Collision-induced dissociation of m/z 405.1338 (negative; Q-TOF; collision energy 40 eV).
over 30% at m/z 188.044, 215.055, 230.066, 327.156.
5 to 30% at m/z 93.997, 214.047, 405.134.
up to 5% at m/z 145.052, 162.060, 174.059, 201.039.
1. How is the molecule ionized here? [M-H]-
2. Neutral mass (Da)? 406.1399
3. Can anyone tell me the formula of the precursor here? C15H20F3N6O2S-
4. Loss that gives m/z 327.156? CH2O2S
5. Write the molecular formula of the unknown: C15H21F3N6O2S
6. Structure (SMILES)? Cc1c(NCC2CCN(S(C)(=O)=O)CC2)nn2c(C(F)(F)F)nnc2c1C
